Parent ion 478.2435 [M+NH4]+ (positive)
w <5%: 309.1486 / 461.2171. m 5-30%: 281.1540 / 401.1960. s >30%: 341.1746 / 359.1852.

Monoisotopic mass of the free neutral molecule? 460.2097. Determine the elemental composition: C25H32O8. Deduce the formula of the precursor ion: C25H36NO8+. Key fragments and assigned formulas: 401.1960 C23H29O6+; 359.1852 C21H27O5+; 341.1746 C21H25O4+. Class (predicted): Prenol lipids / Diterpenoids. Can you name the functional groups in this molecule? ester, ketone, phenol, methoxy, benzene ring. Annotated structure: COC(=O)C1(C)CCC(OC(C)=O)C2(C)c3c(O)cc(C(C)C)cc3C(=O)C(OC(C)=O)C12. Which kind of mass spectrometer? Orbitrap ID-X. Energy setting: 15% (normalized).
